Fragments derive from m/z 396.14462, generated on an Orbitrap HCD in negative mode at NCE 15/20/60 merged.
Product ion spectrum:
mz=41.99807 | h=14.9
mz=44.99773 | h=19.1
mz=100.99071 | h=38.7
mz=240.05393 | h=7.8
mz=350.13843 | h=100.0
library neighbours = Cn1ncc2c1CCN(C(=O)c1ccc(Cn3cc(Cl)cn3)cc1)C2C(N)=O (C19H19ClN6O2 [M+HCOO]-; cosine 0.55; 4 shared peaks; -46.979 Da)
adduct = [M+HCOO]-
candidate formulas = C16H22ClN5O2 (+0.6 ppm), C15H30NO2PS2 (+2.4 ppm), C11H23Cl2N9 (+3.0 ppm), C14H26FN3O2S2 (+3.9 ppm), C14H27ClN3O3P (-4.1 ppm); 31 CHNOPSFCl formulas within 5 ppm
formula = C16H22ClN5O2
precursor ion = C17H23ClN5O4-
neutral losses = CH2O2 (formic acid from the adduct) to 350.13843
diagnostic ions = 41.99807 = cyanate
smiles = Cc1cc(CC(=O)NC2CC(Cn3cc(Cl)cn3)CC2O)n(C)n1
